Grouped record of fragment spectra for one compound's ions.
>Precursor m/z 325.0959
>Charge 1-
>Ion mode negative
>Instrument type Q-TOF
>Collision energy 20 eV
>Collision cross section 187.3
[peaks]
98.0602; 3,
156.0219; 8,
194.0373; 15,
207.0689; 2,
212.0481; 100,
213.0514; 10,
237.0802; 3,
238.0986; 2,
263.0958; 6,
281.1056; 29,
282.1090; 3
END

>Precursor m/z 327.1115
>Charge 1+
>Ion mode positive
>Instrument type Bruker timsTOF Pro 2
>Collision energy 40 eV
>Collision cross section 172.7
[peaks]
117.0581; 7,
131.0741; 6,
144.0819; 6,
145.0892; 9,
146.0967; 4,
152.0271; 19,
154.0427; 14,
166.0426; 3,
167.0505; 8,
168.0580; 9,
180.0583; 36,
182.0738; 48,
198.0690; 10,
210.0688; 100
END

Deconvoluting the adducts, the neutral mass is 326.1032 from 325.0959 as [M-H]-; 326.1042 from 327.1115 as [M+H]+.
Q: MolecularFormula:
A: C15H19ClN2O4
Q: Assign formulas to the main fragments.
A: from the [M-H]- precursor, 281.1056 C14H18ClN2O2-, 263.0958 C14H16ClN2O-, 237.0802 C12H14ClN2O-, 212.0481 C10H11ClNO2-, 194.0373 C10H9ClNO-
Q: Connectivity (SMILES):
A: CC(C(=O)O)C(=O)NCc1cc(Cl)ccc1N1CCOCC1
